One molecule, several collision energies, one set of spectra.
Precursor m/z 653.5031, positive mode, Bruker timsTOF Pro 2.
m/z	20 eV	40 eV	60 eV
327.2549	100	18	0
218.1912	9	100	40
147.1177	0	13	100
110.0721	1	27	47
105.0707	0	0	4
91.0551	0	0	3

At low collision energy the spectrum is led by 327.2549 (C20H31N4+); at high energy, 147.1177 (C11H15+) takes over.
1. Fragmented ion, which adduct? [2M+H]+
2. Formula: C20H30N4
3. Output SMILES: CC(C)Cc1ccc(CNC(c2nnc3n2CCC3)C(C)C)cc1
4. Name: (2-methyl-1-{5H,6H,7H-pyrrolo[2,1-c][1,2,4]triazol-3-yl}propyl)({[4-(2-methylpropyl)phenyl]methyl})amine
